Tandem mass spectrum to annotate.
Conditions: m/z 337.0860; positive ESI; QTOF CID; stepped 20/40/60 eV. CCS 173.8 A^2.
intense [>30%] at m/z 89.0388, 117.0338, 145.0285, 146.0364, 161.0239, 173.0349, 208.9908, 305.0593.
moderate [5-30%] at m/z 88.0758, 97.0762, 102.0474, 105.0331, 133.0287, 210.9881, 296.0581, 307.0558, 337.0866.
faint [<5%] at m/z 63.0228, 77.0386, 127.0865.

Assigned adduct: [M+H]+. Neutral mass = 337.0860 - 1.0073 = 336.0787 Da.
Formula: C15H16N2O5S, +2.2 ppm, RDBE 9 (one of 103 candidates at 10 ppm).
Fragment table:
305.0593 C14H13N2O4S+, loss of methanol (CH4O)
208.9908 C9H5O4S+, loss of C6H12N2O
146.0364 C9H6O2+, loss of C6H11N2O3S
145.0285 C9H5O2+, loss of C6H12N2O3S
117.0338 C8H5O+, loss of C7H12N2O4S
97.0762 C5H9N2+, loss of C10H8O5S
88.0758 C4H10NO+, loss of C11H7NO4S
Q: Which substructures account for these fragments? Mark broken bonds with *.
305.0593 *CCN(CCC#N)S(=O)(=O)c1ccc2oc(=O)ccc2c1
208.9908 *S(=O)(=O)c1ccc2oc(=O)ccc2c1
146.0364 *c1ccc2oc(=O)ccc2c1
145.0285 *c1ccc2oc(=O)ccc2c1
Verdict: N-(2-cyanoethyl)-N-(2-methoxyethyl)-2-oxo-2H-chromene-6-sulfonamide, formula C15H16N2O5S, SMILES COCCN(CCC#N)S(=O)(=O)c1ccc2oc(=O)ccc2c1.
